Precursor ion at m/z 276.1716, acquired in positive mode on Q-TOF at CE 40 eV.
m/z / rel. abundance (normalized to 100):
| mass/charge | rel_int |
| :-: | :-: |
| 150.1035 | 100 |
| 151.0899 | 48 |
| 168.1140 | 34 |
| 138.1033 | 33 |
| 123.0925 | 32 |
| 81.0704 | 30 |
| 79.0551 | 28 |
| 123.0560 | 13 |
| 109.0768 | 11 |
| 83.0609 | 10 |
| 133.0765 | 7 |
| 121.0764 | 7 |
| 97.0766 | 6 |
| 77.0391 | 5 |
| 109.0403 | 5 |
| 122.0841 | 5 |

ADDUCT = [M+H]+
FORMULA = C15H21N3O2
SMILES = Cn1ccnc1C1OCCC1NC(=O)C1CC1C1CC1
NAME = N-[(2S,3S)-2-(1-methyl-1H-imidazol-2-yl)oxolan-3-yl]-[1,1'-bi(cyclopropane)]-2-carboxamide
